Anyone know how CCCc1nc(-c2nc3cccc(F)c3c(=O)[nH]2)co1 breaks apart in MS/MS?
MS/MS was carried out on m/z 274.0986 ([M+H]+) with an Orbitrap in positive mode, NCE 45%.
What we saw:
274.0989:370[C14H13FN3O2+] 246.1039:544[C13H13FN3O+] 229.0773:178 217.0647:690 204.0568:349[C10H7FN3O+] 195.0564:140 177.0460:182 165.0458:764[C8H6FN2O+] 150.0349:172 147.0352:510[C8H4FN2+] 138.0349:732 82.0649:999[C5H8N+]
